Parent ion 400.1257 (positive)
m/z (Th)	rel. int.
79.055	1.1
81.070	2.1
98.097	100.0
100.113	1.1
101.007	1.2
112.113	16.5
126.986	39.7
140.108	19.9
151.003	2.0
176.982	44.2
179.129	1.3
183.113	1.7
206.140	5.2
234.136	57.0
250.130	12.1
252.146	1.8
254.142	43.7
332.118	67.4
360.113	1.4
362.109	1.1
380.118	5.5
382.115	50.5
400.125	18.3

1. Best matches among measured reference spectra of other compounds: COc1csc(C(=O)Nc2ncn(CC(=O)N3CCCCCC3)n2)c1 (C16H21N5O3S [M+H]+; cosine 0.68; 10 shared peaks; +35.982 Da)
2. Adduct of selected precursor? [M+H]+
3. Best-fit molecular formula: C16H19F2N5O3S
4. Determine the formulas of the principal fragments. 382.115 C16H18F2N5O2S+, 380.118 C16H19FN5O3S+, 250.130 C11H16N5O2+, 206.140 C10H16N5+, 176.982 C6H3F2O2S+, 140.108 C8H14NO+, 112.113 C7H14N+, 98.097 C6H12N+
5. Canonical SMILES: N(C(=O)c1sccc1OC(F)F)c1ncn(CC(=O)N2CCCCCC2)n1
6. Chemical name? N-{1-[2-(azepan-1-yl)-2-oxoethyl]-1H-1,2,4-triazol-3-yl}-3-(difluoromethoxy)thiophene-2-carboxamide
7. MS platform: Bruker timsTOF Pro 2
8. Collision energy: 40 eV
9. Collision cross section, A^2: 195.2
